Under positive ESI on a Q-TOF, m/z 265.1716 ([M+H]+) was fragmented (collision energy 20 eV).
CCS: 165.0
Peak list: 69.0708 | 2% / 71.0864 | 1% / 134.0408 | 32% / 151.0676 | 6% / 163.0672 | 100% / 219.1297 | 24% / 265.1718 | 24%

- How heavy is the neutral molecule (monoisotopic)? 264.1638
- Which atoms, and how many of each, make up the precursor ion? C15H22FN2O+
- Fragmentation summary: 219.1297 C13H16FN2+; 163.0672 C9H8FN2+; 151.0676 C8H8FN2+; 134.0408 C8H5FN+
- m/z 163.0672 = C9H8FN2+
- Losses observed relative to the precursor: C2H6O (ethanol) to 219.1297
- Provide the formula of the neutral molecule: C15H21FN2O
- Double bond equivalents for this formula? 6
- Substructure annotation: secondary amine, nitrile, benzene ring, aryl fluoride
- Which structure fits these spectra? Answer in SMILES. CCOCC(NCc1cc(C#N)ccc1F)C(C)C
